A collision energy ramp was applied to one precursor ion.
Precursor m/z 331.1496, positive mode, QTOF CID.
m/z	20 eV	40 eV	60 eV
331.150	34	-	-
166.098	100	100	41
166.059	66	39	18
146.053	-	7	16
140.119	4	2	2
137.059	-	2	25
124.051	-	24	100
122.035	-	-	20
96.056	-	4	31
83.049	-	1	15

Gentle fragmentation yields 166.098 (C8H12N3O+) as the main ion, while stronger fragmentation makes 124.051 (C5H6N3O+) the main ion.
Q: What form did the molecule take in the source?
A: [M+H]+
Q: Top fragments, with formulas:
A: 166.098 C8H12N3O+, 166.059 C5H7F3N3+, 146.053 C5H6F2N3+, 124.051 C5H6N3O+, 122.035 C5H4N3O+, 96.056 C4H6N3+
Q: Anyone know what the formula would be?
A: C13H17F3N6O
Q: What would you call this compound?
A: 3-(1-methyl-3-propyl-1H-pyrazol-5-yl)-1-[1-(2,2,2-trifluoroethyl)-1H-pyrazol-3-yl]urea
Q: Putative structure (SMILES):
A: CCCc1cc(NC(=O)Nc2ccn(CC(F)(F)F)n2)n(C)n1
